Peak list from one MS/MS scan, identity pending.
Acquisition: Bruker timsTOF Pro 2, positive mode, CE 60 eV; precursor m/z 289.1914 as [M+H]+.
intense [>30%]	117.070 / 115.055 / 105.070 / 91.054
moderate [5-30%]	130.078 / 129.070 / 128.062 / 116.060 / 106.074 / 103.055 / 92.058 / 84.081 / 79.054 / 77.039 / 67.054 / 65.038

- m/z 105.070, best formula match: C8H9+
- Are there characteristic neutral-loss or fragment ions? 77.039 = phenyl
- Neutral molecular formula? C17H24N2O2
- RDBE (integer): 7
- Substructure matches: alcohol; urea; benzene ring
- Which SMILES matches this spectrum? Cc1ccccc1C1(CNC(=O)NCC2(O)CCC2)CC1
